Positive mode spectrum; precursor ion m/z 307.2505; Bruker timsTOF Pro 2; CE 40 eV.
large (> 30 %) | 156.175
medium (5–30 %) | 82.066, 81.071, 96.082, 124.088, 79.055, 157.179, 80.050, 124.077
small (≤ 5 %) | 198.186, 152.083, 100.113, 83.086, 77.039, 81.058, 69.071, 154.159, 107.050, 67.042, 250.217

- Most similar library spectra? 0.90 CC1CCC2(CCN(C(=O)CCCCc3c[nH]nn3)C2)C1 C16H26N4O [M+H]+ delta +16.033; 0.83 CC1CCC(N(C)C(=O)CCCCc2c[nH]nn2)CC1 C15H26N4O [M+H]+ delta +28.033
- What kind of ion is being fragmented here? [M+H]+
- Anyone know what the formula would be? C17H30N4O
- Fragment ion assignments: 156.175 C10H22N+; 124.088 C6H10N3+; 96.082 C6H10N+; 82.066 C5H8N+; 81.071 C6H9+
- Inferred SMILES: CC(C)(C)C1CCCN(C(=O)CCCCc2c[nH]nn2)CC1
